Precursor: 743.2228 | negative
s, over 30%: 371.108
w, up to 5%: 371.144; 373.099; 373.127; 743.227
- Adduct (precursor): [2M-H]-
- Computed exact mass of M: 372.1155
- What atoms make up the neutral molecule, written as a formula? C16H21FN2O5S
- Precursor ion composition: C32H41F2N4O10S2-
- Determine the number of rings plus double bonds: 7
- Instrument: Bruker timsTOF Pro 2
- Collision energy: 20 eV
- Collision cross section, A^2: 265.1
